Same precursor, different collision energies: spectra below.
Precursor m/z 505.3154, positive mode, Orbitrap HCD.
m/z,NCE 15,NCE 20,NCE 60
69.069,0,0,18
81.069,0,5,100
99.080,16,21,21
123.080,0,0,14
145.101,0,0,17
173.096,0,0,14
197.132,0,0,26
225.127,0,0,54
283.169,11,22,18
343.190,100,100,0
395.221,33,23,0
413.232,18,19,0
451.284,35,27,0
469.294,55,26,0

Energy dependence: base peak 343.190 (C21H27O4+) at low CE -> 81.069 (C6H9+) at high CE.
Adduct: [M+H-H2O]+. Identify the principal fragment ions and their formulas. 469.294 C29H41O5+; 451.284 C29H39O4+; 413.232 C25H33O5+; 395.221 C25H31O4+; 343.190 C21H27O4+; 283.169 C19H23O2+; 225.127 C16H17O+; 197.132 C15H17+. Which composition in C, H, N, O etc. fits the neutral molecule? C29H46O8. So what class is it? Lipids and lipid-like molecules > Steroids and steroid derivatives. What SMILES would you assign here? CC(=O)OC1CC2C(=O)C=C3C(CCC4(C)C(C(C)(O)C(O)CCC(C)(C)O)CCC34O)C2(C)CC1O. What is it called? 3-O-Acetyl-20-hydroxyecdysone.
